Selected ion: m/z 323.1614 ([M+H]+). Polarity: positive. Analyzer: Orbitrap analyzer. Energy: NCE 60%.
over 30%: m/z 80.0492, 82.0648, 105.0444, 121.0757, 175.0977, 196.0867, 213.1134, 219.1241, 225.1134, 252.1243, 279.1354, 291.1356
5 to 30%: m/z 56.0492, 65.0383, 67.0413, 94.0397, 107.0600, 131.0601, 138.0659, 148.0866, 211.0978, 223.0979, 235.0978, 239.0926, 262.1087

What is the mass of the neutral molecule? 322.1542
Precursor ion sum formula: C17H19N6O+
Annotate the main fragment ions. 291.1356 C16H15N6+; 279.1354 C15H15N6+; 213.1134 C12H13N4+; 211.0978 C12H11N4+; 196.0867 C12H10N3+; 121.0757 C7H9N2+; 94.0397 C4H4N3+; 80.0492 C5H6N+
Deduce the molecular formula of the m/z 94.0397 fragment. C4H4N3+
From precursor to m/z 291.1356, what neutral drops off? CH4O
Neutral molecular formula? C17H18N6O
Sum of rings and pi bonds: 12
Substructures: alcohol; aniline nitrogen; pyridine; pyrazole; pyrimidine
Deduced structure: OCCn1cc(Nc2nc(-c3cccnc3)nc3c2CCC3)cn1
